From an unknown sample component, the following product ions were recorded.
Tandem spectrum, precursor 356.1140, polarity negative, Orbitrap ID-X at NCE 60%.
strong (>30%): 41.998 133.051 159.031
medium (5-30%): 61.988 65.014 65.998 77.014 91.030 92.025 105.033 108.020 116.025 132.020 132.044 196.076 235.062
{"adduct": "[M-H]-", "neutral_mass": "357.1226", "precursor_ion": "C20H14N5O2-", "fragments": "159.031 C7H3N4O-, 133.051 C6H5N4-, 41.998 CNO-", "diagnostic_ions": "41.998 = cyanate", "formula": "C20H15N5O2", "rdbe": "16", "groups": "amide; benzene ring; pyridine", "smiles": "O=C(Nc1ccccc1)c1cccc(C(=O)Nc2ccc3nncn3c2)c1"}
